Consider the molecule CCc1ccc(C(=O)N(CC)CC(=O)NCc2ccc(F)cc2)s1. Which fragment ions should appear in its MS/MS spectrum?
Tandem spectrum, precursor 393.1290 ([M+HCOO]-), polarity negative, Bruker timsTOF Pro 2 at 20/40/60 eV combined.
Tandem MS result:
[97.0038, 0.073]
[97.0071, 0.091]
[111.0266, 0.195] (C6H7S-)
[111.0328, 0.041] (C5H5NO2-)
[111.0369, 0.036]
[112.0357, 0.037] (C6H8S-)
[206.0463, 0.153]
[206.0505, 0.290]
[206.0540, 0.042]
[235.0883, 1.000] (C12H12FN2O2-)
[347.1220, 0.073] (C18H20FN2O2S-)
[347.1329, 0.077]
